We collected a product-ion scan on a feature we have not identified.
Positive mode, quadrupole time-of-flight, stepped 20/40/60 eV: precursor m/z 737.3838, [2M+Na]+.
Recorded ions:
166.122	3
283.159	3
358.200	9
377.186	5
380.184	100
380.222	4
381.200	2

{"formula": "C19H24FN5O", "smiles": "CC1(F)CN(C(=O)C23CCCCC2C3)CCN(c2cnc(C#N)cn2)C1"}
